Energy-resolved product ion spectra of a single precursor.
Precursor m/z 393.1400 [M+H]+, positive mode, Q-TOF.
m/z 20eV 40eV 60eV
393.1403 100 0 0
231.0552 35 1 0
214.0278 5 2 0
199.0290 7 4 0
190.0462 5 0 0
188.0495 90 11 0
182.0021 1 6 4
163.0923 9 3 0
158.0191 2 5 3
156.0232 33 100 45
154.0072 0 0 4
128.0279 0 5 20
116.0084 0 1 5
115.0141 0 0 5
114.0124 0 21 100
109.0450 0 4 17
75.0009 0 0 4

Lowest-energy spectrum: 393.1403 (C18H22FN4O3S+) on top. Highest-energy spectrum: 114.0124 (C3H4N3S+) on top.
1. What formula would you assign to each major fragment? 156.0232 C5H6N3OS+, 128.0279 C4H6N3S+, 114.0124 C3H4N3S+, 109.0450 C7H6F+
2. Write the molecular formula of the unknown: C18H21FN4O3S
3. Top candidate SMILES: C(=O)(CCc1nnc(NC(=O)NC2(c3ccc(F)cc3)CCCC2)s1)OC
